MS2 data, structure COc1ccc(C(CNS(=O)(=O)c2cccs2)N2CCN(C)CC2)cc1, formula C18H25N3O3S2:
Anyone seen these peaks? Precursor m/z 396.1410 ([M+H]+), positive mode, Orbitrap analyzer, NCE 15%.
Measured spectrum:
mz	RelativeIntensity
101.107	89
148.076	9
149.084	36
203.053	15
296.041	100
396.141	33
